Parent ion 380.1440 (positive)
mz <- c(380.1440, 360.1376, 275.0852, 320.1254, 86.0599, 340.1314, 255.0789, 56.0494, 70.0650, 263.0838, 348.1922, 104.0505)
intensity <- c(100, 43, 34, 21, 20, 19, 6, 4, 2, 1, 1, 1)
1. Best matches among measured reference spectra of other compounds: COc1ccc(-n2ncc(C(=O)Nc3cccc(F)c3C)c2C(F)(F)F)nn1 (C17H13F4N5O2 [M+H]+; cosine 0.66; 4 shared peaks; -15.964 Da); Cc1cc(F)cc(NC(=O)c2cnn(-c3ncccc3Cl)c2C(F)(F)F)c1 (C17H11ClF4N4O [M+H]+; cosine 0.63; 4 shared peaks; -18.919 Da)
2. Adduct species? [M+H]+
3. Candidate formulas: C16H16F3N7O (-0.3 ppm), C11H25ClF2N5O3P (+4.1 ppm), C19H23FNO4P (+4.9 ppm); 53 CHNOPSFCl formulas within 5 ppm
4. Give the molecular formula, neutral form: C16H16F3N7O
5. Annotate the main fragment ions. 360.1376 C16H16F2N7O+; 340.1314 C16H15FN7O+; 320.1254 C16H14N7O+; 275.0852 C12H9F2N6+; 255.0789 C12H8FN6+; 86.0599 C4H8NO+; 56.0494 C3H6N+
6. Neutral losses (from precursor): FH (hydrogen fluoride) to 360.1376
7. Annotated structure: N#Cc1cnc(Nc2cc(NCC3CNCCO3)c(C(F)(F)F)cn2)cn1
8. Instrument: Orbitrap ID-X
9. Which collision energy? NCE 20%
